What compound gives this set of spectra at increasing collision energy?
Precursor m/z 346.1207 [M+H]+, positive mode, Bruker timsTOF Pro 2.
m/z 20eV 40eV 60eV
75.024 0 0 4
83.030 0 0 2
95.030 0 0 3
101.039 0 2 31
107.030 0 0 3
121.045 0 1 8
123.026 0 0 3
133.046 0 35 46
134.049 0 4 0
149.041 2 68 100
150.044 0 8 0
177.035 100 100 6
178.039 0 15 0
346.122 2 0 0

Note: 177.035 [C10H6FO2+] is the top peak at low CE, replaced by 149.041 [C9H6FO+] once the energy is high.
For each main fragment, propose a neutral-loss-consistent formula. 177.035 C10H6FO2+; 149.041 C9H6FO+; 133.046 C9H6F+
Composition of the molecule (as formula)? C17H16FN3O4
Molecular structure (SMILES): Cc1noc(C2CC(O)CN2C(=O)C2=Cc3cc(F)ccc3OC2)n1
